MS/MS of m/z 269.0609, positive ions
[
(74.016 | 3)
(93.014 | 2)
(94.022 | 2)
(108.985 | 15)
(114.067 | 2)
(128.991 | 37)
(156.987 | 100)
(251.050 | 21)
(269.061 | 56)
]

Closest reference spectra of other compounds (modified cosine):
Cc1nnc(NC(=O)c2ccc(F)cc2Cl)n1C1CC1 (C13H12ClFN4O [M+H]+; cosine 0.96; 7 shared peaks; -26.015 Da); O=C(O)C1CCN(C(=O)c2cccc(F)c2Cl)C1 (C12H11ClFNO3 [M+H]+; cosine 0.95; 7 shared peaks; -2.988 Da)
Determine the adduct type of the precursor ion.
[M+H]+
Formula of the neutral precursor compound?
C11H10ClFN4O
Note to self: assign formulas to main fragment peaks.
251.050 C11H9ClFN4+; 156.987 C7H3ClFO+; 128.991 C6H3ClF+
SMILES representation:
Cc1nc(NC(=O)c2c(F)cccc2Cl)n(C)n1
Instrument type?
Bruker timsTOF Pro 2
Which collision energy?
20/40/60 eV combined
Collision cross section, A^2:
153.9
